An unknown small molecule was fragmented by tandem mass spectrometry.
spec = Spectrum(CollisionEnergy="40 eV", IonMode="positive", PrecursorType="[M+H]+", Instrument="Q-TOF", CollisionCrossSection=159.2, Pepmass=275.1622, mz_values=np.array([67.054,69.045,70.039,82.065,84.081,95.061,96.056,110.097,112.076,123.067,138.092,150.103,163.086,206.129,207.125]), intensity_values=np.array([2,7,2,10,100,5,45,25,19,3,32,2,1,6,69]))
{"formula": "C13H18N6O", "smiles": "CC(C(=O)N1CCCC1Cn1cccn1)n1cncn1"}
